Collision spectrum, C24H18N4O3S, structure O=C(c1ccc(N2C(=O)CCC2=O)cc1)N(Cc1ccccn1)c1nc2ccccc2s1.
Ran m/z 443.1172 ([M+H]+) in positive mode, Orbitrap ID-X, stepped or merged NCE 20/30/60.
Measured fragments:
strong (>30%): 202.050
medium (5-30%): 120.045 132.045 443.117
weak (<5%): 146.061 174.056
